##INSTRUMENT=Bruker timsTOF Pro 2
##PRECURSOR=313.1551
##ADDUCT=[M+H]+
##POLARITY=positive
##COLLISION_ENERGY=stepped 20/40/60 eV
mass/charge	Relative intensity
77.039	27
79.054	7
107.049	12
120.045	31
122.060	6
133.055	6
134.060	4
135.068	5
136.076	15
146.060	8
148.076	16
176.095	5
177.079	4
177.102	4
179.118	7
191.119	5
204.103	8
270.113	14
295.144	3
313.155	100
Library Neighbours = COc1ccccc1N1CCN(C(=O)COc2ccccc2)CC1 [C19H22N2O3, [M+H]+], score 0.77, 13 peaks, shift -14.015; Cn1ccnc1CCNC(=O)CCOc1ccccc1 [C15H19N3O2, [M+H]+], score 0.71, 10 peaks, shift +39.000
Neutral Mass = 312.1474
Formula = C18H20N2O3
Fragments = 270.113 C16H16NO3+, 204.103 C12H14NO2+, 148.076 C9H10NO+, 146.060 C9H8NO+, 136.076 C8H10NO+, 120.045 C7H6NO+, 107.049 C7H7O+, 77.039 C6H5+
Smiles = O=C(COc1ccccc1)N1CCN(c2ccccc2O)CC1
Name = 1-[4-(2-hydroxyphenyl)piperazin-1-yl]-2-phenoxyethan-1-one
